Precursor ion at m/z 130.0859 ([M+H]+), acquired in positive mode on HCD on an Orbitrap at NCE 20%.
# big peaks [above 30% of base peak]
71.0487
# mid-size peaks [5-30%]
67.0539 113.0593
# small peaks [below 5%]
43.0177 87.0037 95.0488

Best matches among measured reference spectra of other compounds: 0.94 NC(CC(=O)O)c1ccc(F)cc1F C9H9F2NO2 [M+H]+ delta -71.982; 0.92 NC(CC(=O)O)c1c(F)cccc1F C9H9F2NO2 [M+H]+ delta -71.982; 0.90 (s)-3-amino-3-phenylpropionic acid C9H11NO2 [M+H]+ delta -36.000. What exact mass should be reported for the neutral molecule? 129.0790. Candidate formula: C6H11NO2. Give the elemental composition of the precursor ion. C6H12NO2+. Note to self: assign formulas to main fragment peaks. 113.0593 C6H9O2+, 71.0487 C4H7O+, 67.0539 C5H7+. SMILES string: NC(C=C)CCC(=O)O. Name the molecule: vigabatrin.
